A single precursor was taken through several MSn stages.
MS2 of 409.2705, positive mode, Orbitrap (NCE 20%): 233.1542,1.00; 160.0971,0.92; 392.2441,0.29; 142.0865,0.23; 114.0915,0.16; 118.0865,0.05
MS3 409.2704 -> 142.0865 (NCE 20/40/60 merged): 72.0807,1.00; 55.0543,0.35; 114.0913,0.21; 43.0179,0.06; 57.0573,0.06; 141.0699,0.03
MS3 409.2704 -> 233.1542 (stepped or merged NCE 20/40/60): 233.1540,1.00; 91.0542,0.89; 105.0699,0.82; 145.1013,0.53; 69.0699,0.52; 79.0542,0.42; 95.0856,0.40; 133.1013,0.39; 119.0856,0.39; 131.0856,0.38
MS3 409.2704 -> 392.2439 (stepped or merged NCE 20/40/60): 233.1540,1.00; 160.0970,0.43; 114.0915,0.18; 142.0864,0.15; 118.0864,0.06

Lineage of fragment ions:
C22H37N2O5+ -(C15H25NO3)-> C7H12NO2+
C22H37N2O5+ -(C7H16N2O3)-> C15H21O2+
C22H37N2O5+ -(H3N)-> C22H34NO5+
ADDUCT: [M+NH4]+
FORMULA: C22H33NO5
NP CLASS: Terpenoids / Sesquiterpenoids / Drimane sesquiterpenoids
SMILES: CC(=O)NC(C(=O)OC1CCC(C)(C)C2CC=C3C(=O)OCC3C12C)C(C)C
NAME: Berkedrimane A
REPORTED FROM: Penicillium solitum
